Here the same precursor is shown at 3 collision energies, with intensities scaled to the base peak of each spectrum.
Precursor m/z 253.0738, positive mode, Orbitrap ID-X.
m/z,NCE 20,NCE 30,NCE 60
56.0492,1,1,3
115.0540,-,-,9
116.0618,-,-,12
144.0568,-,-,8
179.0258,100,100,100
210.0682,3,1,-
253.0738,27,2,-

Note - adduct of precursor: [M+H]+. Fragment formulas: 179.0258 C10H8ClO+; 116.0618 C9H8+. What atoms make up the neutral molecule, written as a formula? C12H13ClN2O2. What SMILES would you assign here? CN1C(=O)NC2CC1(C)Oc1ccc(Cl)cc12.
